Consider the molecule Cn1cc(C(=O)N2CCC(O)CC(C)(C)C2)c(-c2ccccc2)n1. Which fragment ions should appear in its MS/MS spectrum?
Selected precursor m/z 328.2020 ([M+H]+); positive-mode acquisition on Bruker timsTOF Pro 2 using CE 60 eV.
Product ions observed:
mz[77.0387] = 120 = C6H5+
mz[89.0388] = 71
mz[91.0549] = 207
mz[103.0548] = 76
mz[104.0499] = 35
mz[116.0501] = 439
mz[127.0555] = 62
mz[128.0497] = 60 = C9H6N+
mz[128.0626] = 98
mz[130.0288] = 102
mz[130.0656] = 132
mz[142.0530] = 354 = C9H6N2+
mz[144.0451] = 332
mz[158.0609] = 54
mz[170.0479] = 34 = C10H6N2O+
mz[185.0716] = 1000 = C11H9N2O+
CCS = 180.4
